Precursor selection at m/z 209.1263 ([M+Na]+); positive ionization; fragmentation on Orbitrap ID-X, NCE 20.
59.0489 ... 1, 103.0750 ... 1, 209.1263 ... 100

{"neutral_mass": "186.1368", "candidate_formulas": "C9H18N2O2 (+1.4 ppm)", "formula": "C9H18N2O2", "smiles": "C(CCCNC(C)=O)CNC(C)=O", "name": "N-(5-acetamidopentyl)acetamide"}
